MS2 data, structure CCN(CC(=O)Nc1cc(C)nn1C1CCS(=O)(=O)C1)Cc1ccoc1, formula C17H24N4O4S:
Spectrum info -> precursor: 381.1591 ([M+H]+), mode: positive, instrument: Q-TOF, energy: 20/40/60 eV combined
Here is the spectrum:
81.0341 42
110.0721 3
138.0926 10
178.0984 8
263.1510 14
296.1071 22
299.1178 3
381.1601 100
CCS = 190.7
